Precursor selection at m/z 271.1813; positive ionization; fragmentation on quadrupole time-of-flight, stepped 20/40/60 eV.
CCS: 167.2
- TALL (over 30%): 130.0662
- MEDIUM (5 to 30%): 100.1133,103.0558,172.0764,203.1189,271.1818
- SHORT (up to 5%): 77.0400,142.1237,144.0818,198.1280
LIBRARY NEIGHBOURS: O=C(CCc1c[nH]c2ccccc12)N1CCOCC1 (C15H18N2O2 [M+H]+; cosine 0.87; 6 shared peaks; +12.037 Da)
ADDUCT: [M+H]+
FORMULA: C17H22N2O
GROUPS: amide, benzene ring, indole
SMILES: CC(C1CC1)N(C)C(=O)CCc1ccc2[nH]ccc2c1
NAME: N-(1-cyclopropylethyl)-3-(1H-indol-5-yl)-N-methylpropanamide
